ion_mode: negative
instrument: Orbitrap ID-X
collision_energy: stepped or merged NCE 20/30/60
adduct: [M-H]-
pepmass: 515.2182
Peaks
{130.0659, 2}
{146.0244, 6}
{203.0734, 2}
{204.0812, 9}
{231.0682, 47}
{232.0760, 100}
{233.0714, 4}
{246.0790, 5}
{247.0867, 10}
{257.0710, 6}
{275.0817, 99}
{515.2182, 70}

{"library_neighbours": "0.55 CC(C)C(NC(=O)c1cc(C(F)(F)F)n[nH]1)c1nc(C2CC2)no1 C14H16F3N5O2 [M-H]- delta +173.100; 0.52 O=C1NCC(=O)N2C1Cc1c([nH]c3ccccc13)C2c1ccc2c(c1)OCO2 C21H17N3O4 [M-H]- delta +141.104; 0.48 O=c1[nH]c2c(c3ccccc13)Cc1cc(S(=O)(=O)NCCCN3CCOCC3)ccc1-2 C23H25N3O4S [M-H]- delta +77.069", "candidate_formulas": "C29H27F3N6 (+1.1 ppm), C31H28N6O2 (-3.7 ppm), C26H33F5N2OS (+4.1 ppm); 162 CHNOPSFCl formulas within 5 ppm", "formula": "C31H28N6O2", "fragments": "275.0817 C17H11N2O2-; 257.0710 C17H9N2O-; 247.0867 C16H11N2O-; 233.0714 C15H9N2O-; 232.0760 C16H10NO-; 204.0812 C15H10N-; 146.0244 C8H4NO2-", "rdbe": "21", "class": "Isoindoles and derivatives / Isoindolines", "groups": "lactam, phenol, secondary amine, benzene ring, indole, imidazole", "smiles": "c1(Cn2ccc3ccc(CNCc4[nH]c5ccccc5c4C4NC(=O)c5ccc(O)cc54)cc32)cn(C)cn1"}
